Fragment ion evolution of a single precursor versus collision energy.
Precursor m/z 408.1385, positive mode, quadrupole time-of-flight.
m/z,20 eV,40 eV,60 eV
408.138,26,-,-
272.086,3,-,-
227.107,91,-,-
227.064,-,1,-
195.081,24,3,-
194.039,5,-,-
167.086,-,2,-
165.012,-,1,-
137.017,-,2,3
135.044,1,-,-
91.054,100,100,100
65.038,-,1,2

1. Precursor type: [M+H]+
2. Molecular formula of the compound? C22H21N3O3S
3. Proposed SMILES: COc1cc(CNC(=O)Cc2cn3ccsc3n2)ccc1OCc1ccccc1
